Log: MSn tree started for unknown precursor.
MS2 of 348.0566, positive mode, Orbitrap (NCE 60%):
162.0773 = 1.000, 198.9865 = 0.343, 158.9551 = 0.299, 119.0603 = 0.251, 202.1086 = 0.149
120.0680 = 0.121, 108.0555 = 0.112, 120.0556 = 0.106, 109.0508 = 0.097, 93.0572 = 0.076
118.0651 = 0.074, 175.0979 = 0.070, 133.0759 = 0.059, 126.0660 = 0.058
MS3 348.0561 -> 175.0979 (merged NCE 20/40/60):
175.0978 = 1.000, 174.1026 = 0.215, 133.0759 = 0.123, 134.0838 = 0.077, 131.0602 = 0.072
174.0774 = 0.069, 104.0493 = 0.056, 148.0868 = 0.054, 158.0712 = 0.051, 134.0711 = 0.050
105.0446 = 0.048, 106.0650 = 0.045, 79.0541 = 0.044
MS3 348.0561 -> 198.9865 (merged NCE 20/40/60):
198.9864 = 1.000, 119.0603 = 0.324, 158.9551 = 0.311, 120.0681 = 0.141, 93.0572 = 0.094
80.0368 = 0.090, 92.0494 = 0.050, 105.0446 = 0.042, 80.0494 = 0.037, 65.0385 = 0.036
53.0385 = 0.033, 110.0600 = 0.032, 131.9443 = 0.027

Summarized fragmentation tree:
C13H15BrN7+ -(C6H7N5)-> C7H8BrN2+
adduct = [M+H]+
formula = C13H14BrN7
smiles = Cc1cc(N2CC(Cn3cc(Br)cn3)C2)n2ncnc2n1
